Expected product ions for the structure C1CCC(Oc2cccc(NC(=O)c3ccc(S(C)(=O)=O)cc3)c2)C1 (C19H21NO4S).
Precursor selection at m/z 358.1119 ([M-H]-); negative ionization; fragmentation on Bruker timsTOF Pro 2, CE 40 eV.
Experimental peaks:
358.113;18 [C19H20NO4S-],290.050;17 [C14H12NO4S-],288.035;67 [C14H10NO4S-],279.128;8 [C18H17NO2-],274.016;5,246.036;7,234.036;9,211.065;11 [C13H9NO2-],155.017;100 [C7H7O2S-],139.994;31 [C6H4O2S-],134.025;74 [C7H4NO2-],78.987;13 [CH3O2S-]
